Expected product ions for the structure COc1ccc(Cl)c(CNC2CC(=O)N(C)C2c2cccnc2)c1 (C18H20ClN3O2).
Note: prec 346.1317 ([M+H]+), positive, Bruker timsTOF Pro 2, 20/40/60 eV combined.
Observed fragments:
+++ (> 30 %) | 155.0263 346.1323
++ (5–30 %) | 89.0389 91.0546 92.0509 94.0655 123.0921 125.0158 224.0479
